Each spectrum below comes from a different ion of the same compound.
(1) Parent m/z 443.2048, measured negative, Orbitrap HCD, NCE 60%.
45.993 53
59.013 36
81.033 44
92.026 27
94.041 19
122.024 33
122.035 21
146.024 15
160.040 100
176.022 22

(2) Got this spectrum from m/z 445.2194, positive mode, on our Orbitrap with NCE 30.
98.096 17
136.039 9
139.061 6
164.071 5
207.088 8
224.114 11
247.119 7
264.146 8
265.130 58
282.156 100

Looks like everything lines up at 444.2121 from 443.2048 as [M-H]-; 444.2121 from 445.2194 as [M+H]+ neutral.
- Identify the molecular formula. C21H28N6O5
- Assign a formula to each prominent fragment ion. from the [M-H]- precursor, 160.040 C9H6NO2-; 122.035 C5H4N3O-; 122.024 C6H4NO2-; 81.033 C3H3N3-; 45.993 NO2-
- Compound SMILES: O1C(C)CN(C(=O)Cn2cc(NC(=O)NC(CC)c3cccc([N+](=O)[O-])c3)cn2)CC1C
